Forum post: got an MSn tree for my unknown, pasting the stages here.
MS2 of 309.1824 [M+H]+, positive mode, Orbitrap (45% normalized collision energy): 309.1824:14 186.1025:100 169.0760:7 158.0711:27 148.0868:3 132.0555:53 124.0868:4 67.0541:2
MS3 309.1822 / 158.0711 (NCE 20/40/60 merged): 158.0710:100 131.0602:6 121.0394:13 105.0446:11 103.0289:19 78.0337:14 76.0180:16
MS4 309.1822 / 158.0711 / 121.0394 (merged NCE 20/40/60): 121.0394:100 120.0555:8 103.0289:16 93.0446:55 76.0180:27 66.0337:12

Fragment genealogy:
C17H21N6+, minus C8H13N3 gives C9H8N3+
Formula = C17H20N6
Smiles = Cc1cnc(N(C)C2CCCN(c3ncccc3C#N)C2)nc1
Name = 2-{3-[methyl(5-methylpyrimidin-2-yl)amino]piperidin-1-yl}pyridine-3-carbonitrile
